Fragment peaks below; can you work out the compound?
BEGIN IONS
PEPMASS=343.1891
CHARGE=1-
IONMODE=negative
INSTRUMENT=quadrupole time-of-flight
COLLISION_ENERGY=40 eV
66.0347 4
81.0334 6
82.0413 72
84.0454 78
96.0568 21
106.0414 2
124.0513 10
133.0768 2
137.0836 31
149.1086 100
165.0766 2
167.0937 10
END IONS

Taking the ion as [M-H]-, the neutral mass is 343.1891 + 1.0073 = 344.1964 Da.
Against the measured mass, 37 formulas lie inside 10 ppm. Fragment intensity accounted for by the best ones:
C17H24N6O2 +0.9 ppm, 100%
C12H25ClN10 +3.4 ppm, 100%
C16H28N2O6 +4.8 ppm, 100%
Same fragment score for C17H24N6O2 and C12H25ClN10; reported formula C17H24N6O2 (error +0.9 ppm, RDBE 9).
Fragment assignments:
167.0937 C7H11N4O-, loss of C10H12N2O
149.1086 C9H13N2-, loss of C8H10N4O2
137.0836 C6H9N4-, loss of C11H14N2O2
124.0513 C5H6N3O-, loss of C12H17N3O
96.0568 C4H6N3-, loss of C13H17N3O2
84.0454 C4H6NO-, loss of C13H17N5O
82.0413 C3H4N3-, loss of C14H19N3O2
66.0347 C4H4N-, loss of C13H19N5O2
Cleaved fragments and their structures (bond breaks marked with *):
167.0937 *N1CCOC(c2nncn2C)C1
149.1086 *Nc1ccc(C(C)(C)C)nc1
96.0568 *C(*)c1nncn1C
84.0454 *C1CN(*)CCO1
Spectrum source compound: Cn1cnnc1C1CN(C(=O)Nc2ccc(C(C)(C)C)nc2)CCO1, C17H24N6O2.
Stereoisomers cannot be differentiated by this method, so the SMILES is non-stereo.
